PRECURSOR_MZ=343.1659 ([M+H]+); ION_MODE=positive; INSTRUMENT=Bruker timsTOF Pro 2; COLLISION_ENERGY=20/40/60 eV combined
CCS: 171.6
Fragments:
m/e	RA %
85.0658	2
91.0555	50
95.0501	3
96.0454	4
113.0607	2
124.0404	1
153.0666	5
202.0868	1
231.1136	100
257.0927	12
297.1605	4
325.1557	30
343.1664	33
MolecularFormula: C19H22N2O4. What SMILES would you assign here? O=C1C2CN(C(=O)C3(CO)CCC3)CC2C(=O)N1Cc1ccccc1.
